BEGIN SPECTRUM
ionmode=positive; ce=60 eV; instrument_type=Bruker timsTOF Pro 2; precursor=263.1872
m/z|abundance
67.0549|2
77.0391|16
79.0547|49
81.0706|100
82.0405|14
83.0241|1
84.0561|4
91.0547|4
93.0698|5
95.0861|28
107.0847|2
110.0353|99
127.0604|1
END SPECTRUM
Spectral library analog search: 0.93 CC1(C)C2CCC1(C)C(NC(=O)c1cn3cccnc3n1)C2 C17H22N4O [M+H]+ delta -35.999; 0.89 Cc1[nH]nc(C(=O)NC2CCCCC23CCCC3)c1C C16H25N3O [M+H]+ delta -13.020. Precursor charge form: [M+H]+. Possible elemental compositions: C14H22N4O (+2.1 ppm), C11H23FN4O2 (-2.2 ppm), C14H30S2 (+3.9 ppm), C13H27ClN2O (-4.8 ppm), C7H19FN10 (+8.0 ppm); 7 CHNOPSFCl formulas within 10 ppm. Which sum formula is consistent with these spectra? C14H22N4O. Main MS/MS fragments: 110.0353 C4H4N3O+; 95.0861 C7H11+; 82.0405 C3H4N3+; 81.0706 C6H9+; 79.0547 C6H7+. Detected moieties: urea, pyrazole. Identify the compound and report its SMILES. CC1(C)C2CCC1(C)C(NC(=O)Nc1cn[nH]c1)C2.
